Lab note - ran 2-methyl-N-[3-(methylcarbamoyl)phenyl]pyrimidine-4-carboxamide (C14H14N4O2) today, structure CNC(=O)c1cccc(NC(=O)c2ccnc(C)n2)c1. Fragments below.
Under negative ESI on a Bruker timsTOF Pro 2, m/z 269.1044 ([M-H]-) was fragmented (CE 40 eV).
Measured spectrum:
m/e	92.0505	93.0461	118.0296	175.0508
INTENSITY	2.2	19.8	100.0	21.3
CCS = 169.4
